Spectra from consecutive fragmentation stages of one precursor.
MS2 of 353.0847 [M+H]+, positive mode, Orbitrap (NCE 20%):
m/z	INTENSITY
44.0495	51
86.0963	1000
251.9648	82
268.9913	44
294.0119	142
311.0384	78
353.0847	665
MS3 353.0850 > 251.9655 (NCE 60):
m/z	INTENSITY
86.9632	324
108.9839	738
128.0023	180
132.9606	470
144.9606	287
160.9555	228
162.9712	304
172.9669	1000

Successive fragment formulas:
C14H23Cl2N2O2S+ -(C6H15N)-> C8H8Cl2NO2S+
Which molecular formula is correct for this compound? C14H22Cl2N2O2S. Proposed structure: CC(C)NCCN(C(C)C)S(=O)(=O)c1ccc(Cl)cc1Cl.
